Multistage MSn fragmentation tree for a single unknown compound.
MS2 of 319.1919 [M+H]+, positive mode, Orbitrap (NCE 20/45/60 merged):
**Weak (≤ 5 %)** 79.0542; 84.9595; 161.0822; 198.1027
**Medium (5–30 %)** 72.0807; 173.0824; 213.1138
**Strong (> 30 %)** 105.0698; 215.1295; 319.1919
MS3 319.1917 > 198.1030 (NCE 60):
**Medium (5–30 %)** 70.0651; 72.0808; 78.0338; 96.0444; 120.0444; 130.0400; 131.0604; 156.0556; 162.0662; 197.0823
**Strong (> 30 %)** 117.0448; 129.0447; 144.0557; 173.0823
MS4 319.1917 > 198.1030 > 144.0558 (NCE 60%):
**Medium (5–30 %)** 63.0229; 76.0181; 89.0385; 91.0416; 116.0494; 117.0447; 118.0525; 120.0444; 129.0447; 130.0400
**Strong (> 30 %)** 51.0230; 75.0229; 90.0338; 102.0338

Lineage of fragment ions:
C20H23N4+ -(C8H11N)-> C12H12N3+ -(C4H6)-> C8H6N3+
Chemical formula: C20H22N4. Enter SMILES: CC(Nc1nc(N2CCCC2)nc2ccccc12)c1ccccc1. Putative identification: importazole.
